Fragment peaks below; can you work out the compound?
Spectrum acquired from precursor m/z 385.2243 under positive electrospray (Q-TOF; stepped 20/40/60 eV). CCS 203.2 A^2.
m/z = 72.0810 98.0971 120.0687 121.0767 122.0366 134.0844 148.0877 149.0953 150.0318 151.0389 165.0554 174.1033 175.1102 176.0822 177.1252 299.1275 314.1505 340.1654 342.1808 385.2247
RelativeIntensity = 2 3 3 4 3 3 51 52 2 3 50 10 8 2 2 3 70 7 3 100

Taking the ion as [M+H]+, the neutral mass is 385.2243 - 1.0073 = 384.2170 Da.
Entry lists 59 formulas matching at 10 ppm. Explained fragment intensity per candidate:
C14H28N10OS +0.5 ppm, 97%
C21H28N4O3 +2.3 ppm, 100%
C19H30F2N4S +2.9 ppm, 96%
C16H29ClN8O +4.5 ppm, 99%
Candidate C21H28N4O3 preferred (+2.3 ppm, RDBE 10); candidates such as C16H29ClN8O achieve the same coverage only with more heteroatom kinds.
MS2 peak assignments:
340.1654 C19H22N3O3+, loss of dimethylamine or ethylamine (C2H7N)
314.1505 C17H20N3O3+, loss of C4H9N
174.1033 C10H12N3+, loss of C11H17NO3
165.0554 C9H9O3+, loss of C12H20N4
148.0877 C8H10N3+, loss of C13H19NO3
Answer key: N-{[2-(4-ethylpiperazin-1-yl)pyridin-4-yl]methyl}-2,4-dimethoxybenzamide (C21H28N4O3); SMILES CCN1CCN(c2cc(CNC(=O)c3ccc(OC)cc3OC)ccn2)CC1
